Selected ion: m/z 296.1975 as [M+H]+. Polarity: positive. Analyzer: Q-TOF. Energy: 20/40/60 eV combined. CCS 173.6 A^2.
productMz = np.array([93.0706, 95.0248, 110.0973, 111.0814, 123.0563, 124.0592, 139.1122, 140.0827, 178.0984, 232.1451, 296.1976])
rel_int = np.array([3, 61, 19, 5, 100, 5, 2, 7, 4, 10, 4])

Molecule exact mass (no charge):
295.1896
Which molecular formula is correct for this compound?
C15H25N3O3
Give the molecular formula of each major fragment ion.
232.1451 C13H18N3O+, 140.0827 C6H10N3O+, 123.0563 C6H7N2O+, 110.0973 C7H12N+, 95.0248 C4H3N2O+
Output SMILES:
CCOC1CC(O)(CNC(=O)c2cnn(CC)c2)C1(C)C
